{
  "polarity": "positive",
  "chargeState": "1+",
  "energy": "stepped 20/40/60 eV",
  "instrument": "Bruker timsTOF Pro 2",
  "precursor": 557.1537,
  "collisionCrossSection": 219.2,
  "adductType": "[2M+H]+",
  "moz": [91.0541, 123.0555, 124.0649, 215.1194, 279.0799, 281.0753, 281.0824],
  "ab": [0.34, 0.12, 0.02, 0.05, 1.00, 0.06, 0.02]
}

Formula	C13H14N2O3S
Fragments	279.0799 C13H15N2O3S+; 123.0555 C6H7N2O+; 91.0541 C7H7+
Diagnostic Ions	91.0541 = benzyl/tropylium
Groups	sulfonamide; benzene ring; pyridine
Smiles	O=S(=O)(Cc1ccccc1)NCc1ccnc(O)c1
